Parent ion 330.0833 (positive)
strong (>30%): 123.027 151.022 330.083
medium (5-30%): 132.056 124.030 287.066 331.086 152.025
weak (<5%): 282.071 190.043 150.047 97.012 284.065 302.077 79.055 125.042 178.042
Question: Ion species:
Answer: [M+H]+
Question: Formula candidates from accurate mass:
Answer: C7H8F5N9O (-3.6 ppm), C15H12FN5OS (+4.1 ppm), C19H17Cl2N (+6.7 ppm), C14H16FNO5S (+8.2 ppm); 71 CHNOPSFCl formulas within 10 ppm
Question: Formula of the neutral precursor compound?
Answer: C15H12FN5OS
Question: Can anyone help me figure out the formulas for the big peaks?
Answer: 151.022 C8H7OS+
Question: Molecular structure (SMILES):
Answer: O=C(Nc1cc(-n2cnnn2)ccc1F)c1sccc1C1CC1
Question: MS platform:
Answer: Bruker timsTOF Pro 2
Question: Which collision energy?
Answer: 20 eV
